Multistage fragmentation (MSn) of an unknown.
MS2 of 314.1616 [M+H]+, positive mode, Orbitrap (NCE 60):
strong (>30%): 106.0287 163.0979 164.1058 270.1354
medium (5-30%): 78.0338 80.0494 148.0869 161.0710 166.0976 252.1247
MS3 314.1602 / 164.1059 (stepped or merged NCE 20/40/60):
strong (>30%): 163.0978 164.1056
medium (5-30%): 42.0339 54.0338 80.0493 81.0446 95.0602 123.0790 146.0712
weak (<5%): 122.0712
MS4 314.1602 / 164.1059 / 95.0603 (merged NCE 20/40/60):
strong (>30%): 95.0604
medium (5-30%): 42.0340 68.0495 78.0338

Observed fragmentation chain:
C16H20N5O2+, minus C8H8NO2 gives C8H12N4+, minus C3H5N2 gives C5H7N2+
1. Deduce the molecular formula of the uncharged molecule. C16H19N5O2
2. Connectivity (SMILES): Cc1nc(N2CCOCC2)nc(C)c1NC(=O)c1ccncc1
